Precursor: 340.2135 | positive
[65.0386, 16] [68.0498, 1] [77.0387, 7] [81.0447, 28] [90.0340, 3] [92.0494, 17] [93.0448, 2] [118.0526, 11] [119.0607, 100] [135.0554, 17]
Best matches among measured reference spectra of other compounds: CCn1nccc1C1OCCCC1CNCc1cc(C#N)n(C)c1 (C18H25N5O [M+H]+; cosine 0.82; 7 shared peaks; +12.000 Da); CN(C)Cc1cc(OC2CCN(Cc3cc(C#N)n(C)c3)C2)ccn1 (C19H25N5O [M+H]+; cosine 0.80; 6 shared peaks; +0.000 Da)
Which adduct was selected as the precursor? [M+H]+
So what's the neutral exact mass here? 339.2059
Candidate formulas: C19H25N5O (+0.9 ppm), C17H30N3O2P (-4.0 ppm), C14H25F4N5 (+4.8 ppm), C15H31ClFN3O2 (-7.8 ppm), C17H35Cl2NO (-9.9 ppm); 23 CHNOPSFCl formulas within 10 ppm
Assigned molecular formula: C19H25N5O
Give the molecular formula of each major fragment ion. 119.0607 C7H7N2+; 92.0494 C6H6N+; 81.0447 C4H5N2+
Does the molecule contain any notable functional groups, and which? amide, pyrazole, alkyne
Enter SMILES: C#CCn1cc(CN(C)C(=O)c2cc(C3CC3)n(C(C)(C)C)n2)cn1
What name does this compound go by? 1-tert-butyl-5-cyclopropyl-N-methyl-N-{[1-(prop-2-yn-1-yl)-1H-pyrazol-4-yl]methyl}-1H-pyrazole-3-carboxamide
MS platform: Bruker timsTOF Pro 2
Which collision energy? 60 eV
Collision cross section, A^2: 189.5
